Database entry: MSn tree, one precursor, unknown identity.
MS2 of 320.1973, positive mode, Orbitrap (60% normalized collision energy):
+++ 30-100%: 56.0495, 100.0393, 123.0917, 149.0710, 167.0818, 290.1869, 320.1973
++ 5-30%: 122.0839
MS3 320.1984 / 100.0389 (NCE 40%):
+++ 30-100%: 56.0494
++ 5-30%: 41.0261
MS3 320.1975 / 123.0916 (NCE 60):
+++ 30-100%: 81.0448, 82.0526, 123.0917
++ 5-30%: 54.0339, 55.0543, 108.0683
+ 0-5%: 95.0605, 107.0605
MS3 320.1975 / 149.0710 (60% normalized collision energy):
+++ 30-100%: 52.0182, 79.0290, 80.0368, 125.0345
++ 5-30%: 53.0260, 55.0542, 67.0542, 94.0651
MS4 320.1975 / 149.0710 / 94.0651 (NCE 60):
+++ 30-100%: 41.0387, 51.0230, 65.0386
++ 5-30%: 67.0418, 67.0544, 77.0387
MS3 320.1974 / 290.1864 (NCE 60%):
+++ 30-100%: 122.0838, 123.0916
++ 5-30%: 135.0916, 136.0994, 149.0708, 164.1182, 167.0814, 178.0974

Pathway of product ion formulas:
C17H26N3O3+, minus C13H20N2O gives C4H6NO2+
C17H26N3O3+, minus C10H15NO3 gives C7H11N2+
C17H26N3O3+, minus C9H17NO2 gives C8H9N2O+, minus C2HNO gives C6H8N+
C17H26N3O3+, minus CH2O gives C16H24N3O2+
Question: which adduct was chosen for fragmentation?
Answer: [M+H]+
Question: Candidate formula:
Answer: C17H25N3O3
Question: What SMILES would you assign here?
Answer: O=C(c1cnc2n1CCCC2)N1CCOC2(CCOCC2)CC1
